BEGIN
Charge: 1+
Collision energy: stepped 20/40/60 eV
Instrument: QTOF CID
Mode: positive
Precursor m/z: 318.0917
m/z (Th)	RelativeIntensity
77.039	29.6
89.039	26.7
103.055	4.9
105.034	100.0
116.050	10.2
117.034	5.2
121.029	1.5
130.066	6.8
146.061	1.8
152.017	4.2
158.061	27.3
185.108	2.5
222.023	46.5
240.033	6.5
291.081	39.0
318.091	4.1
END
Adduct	[M+H]+
Formula	C15H15N3O3S
Smiles	Cc1nc(S(=O)(=O)N(CC#N)C2CC2)c(-c2ccccc2)o1
